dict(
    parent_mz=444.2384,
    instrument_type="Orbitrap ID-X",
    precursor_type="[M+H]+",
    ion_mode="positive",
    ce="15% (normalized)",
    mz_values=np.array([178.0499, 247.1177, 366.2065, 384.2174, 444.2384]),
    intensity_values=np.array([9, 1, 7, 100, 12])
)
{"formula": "C25H33NO6", "class": "Organoheterocyclic compounds > Isoindoles and derivatives > Isoindoles", "name": "Stachyin A", "smiles": "c1c(O)c2c(c3c1C(=O)NC3)OC1(C2)C(C)CCC2C(C)(C)C(O)C(OC(C)=O)CC21C"}
